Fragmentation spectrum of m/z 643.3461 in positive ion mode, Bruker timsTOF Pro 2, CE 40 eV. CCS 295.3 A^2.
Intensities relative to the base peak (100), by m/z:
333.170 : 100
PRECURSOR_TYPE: [2M+Na]+. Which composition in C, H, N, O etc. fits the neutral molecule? C18H22N4O. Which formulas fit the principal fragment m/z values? 333.170 C18H22N4NaO+.
